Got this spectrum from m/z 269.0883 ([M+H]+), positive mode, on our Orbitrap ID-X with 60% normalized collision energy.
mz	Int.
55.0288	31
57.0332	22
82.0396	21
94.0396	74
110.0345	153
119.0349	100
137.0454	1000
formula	C10H12N4O5
name	inosine
smiles	O=c1nc[nH]c2c1ncn2C1OC(CO)C(O)C1O
